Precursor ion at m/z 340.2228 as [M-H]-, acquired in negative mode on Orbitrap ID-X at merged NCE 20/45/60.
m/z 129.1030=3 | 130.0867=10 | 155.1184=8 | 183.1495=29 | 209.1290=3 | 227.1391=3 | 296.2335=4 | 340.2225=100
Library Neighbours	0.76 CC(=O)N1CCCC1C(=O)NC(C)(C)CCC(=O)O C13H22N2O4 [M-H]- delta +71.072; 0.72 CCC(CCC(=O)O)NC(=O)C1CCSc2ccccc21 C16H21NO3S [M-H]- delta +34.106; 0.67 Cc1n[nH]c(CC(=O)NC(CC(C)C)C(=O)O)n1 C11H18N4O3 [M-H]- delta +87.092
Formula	C17H31N3O4
Precursor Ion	C17H30N3O4-
Smiles	CC(CC)C(NC(=O)C1CCCN1C(=O)C(N)C(C)CC)C(=O)O
Name	diprotin A
Reported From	Bacillus cereus
